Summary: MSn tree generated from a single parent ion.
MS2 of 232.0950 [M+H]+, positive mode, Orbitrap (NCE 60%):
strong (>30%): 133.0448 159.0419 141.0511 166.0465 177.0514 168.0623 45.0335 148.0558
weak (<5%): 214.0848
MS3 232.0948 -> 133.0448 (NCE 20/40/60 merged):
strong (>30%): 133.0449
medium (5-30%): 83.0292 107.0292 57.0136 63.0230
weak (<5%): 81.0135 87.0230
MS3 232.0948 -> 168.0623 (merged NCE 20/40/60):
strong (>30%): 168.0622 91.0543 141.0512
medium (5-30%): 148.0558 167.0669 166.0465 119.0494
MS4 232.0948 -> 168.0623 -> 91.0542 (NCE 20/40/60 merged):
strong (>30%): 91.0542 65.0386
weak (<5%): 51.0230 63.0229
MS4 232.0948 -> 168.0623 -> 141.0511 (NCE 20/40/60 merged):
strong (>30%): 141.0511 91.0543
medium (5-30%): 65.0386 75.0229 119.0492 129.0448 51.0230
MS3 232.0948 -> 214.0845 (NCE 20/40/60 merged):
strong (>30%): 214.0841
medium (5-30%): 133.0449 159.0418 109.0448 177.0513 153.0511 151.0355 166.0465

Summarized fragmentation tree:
C11H13F3NO+ -(C2H7F2NO)-> C9H6F+
C11H13F3NO+ -(C2H5FO)-> C9H8F2N+ -(C2HF2N)-> C7H7+
C11H13F3NO+ -(C2H5FO)-> C9H8F2N+ -(CHN)-> C8H7F2+
C11H13F3NO+ -(H2O)-> C11H11F3N+
- Molecular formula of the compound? C11H12F3NO
- Assigned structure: FC(F)(F)c1cccc(C2CNCCO2)c1
- What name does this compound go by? Flumexadol
